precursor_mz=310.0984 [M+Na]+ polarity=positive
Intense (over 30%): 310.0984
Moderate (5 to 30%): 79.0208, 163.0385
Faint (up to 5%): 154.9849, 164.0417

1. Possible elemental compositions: C15H17N3OS (-0.2 ppm), C7H19ClFN7S (-1.2 ppm), C7H21N5O3S2 (+2.1 ppm), C11H20ClF2NO3 (-2.8 ppm), C12H18FN3O2S (-4.2 ppm); 12 CHNOPSFCl formulas within 5 ppm
2. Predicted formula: C15H17N3OS
3. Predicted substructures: thioether; pyridine; pyrimidine
4. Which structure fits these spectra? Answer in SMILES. Cc1cc(SCC2CCCO2)nc(-c2ccccn2)n1
5. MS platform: Orbitrap ID-X
6. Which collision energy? NCE 20%
